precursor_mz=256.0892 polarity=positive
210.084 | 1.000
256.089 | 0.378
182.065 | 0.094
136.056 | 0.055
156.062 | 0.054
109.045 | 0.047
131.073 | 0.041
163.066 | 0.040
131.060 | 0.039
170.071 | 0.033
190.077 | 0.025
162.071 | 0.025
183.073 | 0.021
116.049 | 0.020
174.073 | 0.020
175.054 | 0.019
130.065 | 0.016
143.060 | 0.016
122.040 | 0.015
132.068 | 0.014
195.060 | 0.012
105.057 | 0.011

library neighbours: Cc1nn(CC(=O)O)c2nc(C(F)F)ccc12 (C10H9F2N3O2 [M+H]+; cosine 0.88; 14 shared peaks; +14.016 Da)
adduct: [M+H]+
neutral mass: 255.0819
candidate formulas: C11H11F2N3O2 (0.0 ppm), C14H13N3S (-4.3 ppm), C8H12F3N3O3 (-4.5 ppm); 11 CHNOPSFCl formulas within 5 ppm
formula: C11H11F2N3O2
fragments: 210.084 C10H10F2N3+, 170.071 C10H8N3+, 163.066 C9H8FN2+, 131.060 C8H7N2+
groups: carboxylic acid; pyridine; pyrazole
smiles: Cc1cc(C(F)F)c2c(C)nn(CC(=O)O)c2n1
instrument: Orbitrap ID-X
collision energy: merged NCE 20/30/60
